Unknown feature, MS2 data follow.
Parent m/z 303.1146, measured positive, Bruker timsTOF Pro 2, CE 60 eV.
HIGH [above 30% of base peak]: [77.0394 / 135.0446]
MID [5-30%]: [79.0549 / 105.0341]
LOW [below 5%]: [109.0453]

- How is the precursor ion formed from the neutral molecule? [M+H]+
- Deduce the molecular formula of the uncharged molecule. C16H15FN2O3
- Can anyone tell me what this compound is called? 3-[(1,3-dioxaindan-5-yl)methyl]-1-[(4-fluorophenyl)methyl]urea
- Can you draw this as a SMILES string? O=C(NCc1ccc(F)cc1)NCc1ccc2c(c1)OCO2
